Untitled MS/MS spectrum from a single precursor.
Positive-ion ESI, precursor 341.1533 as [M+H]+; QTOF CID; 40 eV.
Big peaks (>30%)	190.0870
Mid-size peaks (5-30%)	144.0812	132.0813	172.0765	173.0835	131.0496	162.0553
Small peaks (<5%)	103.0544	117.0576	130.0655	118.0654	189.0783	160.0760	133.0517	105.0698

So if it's [M+H]+, the molecule itself is 341.1533 - 1.0073 = 340.1460 Da.
Neutral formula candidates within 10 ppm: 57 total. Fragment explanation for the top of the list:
C14H18F2N6O2 +0.3 ppm, 100%
C16H24N2O4S +1.0 ppm, 100%
C15H22FN4O2P -1.2 ppm, 100%
C17H17FN6O +3.6 ppm, 100%
Product-ion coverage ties C16H24N2O4S with C14H18F2N6O2; formula assigned as C16H24N2O4S (+1.0 ppm, RDBE 6).
Can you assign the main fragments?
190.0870 C11H12NO2+, loss of C5H13NO2S
173.0835 C11H11NO+, loss of C5H14NO3S
172.0765 C11H10NO+, loss of C5H15NO3S
144.0812 C10H10N+, loss of C6H15NO4S
132.0813 C9H10N+, loss of C7H15NO4S
Bond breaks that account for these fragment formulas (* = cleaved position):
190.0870 *OCC(=O)N1CCCc2ccc(*)cc21
173.0835 *CC(=O)N1CCCc2ccc(*)cc21
172.0765 *CC(=O)N1CCCc2ccc(*)cc21
132.0813 *c1ccc2c(c1)N(*)CCC2
Identified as CC(C)OCC(=O)N1CCCc2ccc(S(=O)(=O)N(C)C)cc21 (molecular formula C16H24N2O4S).
